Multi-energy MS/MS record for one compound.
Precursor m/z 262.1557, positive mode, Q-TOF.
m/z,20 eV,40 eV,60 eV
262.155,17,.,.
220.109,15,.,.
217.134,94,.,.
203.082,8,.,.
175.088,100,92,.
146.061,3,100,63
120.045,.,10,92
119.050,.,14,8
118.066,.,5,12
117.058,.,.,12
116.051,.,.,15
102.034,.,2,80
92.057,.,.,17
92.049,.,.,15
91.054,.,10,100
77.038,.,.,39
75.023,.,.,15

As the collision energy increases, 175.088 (C10H11N2O+) gives way to 91.054 (C7H7+) as the dominant ion.
Determine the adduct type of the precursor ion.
[M+H]+
What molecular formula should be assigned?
C14H19N3O2
Proposed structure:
CC(C)N(CCOc1ccccc1C#N)CC(N)=O
